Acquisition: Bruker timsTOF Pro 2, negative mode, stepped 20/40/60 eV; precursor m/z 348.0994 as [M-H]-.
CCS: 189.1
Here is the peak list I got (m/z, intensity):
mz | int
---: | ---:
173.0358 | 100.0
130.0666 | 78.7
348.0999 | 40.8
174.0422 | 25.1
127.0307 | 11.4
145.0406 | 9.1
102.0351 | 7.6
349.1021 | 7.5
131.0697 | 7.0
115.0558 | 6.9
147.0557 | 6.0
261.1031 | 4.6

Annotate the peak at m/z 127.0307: C8H3N2-
Single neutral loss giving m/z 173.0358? C10H9NO2
Candidate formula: C19H15N3O4
What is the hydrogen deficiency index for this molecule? 14
functional_groups: carboxylic acid; amide; benzene ring
Enter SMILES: O=C(NC1(C(=O)O)Cc2ccccc2C1)c1n[nH]c(=O)c2ccccc12
